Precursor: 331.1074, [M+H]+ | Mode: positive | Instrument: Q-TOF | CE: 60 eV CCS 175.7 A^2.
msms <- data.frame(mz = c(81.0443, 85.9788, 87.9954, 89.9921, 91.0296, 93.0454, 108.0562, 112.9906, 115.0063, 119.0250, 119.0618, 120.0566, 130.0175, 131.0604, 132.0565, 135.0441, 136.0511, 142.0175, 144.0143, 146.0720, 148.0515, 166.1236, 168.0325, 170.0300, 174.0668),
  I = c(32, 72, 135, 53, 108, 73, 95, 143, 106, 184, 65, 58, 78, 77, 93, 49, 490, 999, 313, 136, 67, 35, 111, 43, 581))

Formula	C15H15ClN6O
Smiles	O=c1[nH]c2cccnc2n1C1CCN(c2ncncc2Cl)CC1
Name	3-[1-(5-chloropyrimidin-4-yl)piperidin-4-yl]-1H,2H,3H-imidazo[4,5-b]pyridin-2-one
